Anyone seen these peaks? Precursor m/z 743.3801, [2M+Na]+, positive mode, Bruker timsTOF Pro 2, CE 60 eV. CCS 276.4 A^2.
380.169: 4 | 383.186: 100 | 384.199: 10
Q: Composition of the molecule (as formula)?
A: C22H24N4O
